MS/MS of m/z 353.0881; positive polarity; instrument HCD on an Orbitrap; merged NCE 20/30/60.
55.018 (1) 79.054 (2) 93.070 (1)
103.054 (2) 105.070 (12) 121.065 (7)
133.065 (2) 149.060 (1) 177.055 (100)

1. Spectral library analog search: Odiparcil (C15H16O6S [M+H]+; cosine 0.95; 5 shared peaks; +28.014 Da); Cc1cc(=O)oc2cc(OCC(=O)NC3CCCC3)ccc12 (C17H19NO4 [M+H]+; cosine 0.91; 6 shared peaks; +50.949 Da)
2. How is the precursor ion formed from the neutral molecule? [M+H]+
3. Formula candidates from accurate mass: C9H13F5N4O5 (+0.6 ppm), C16H18FN2O2PS (-0.7 ppm), C10H12N10O3S (-1.8 ppm), C12H15F3N4O3S (-2.5 ppm), C16H16O9 (+4.0 ppm); 58 CHNOPSFCl formulas within 5 ppm
4. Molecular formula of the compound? C16H16O9
5. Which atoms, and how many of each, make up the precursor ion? C16H17O9+
6. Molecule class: Coumarin glycosides
7. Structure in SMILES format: Cc1cc(=O)oc2cc(OC3OC(C(=O)O)C(O)C(O)C3O)ccc12
8. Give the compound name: 4-Methylumbelliferylglucuronide
